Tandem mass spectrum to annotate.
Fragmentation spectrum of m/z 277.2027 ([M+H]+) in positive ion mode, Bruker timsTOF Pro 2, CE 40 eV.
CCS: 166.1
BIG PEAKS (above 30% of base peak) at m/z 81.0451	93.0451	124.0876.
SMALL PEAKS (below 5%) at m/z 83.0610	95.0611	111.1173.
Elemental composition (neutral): C15H24N4O. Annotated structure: CC1CCCC(C)C1NC(=O)N(C)Cc1cnccn1.
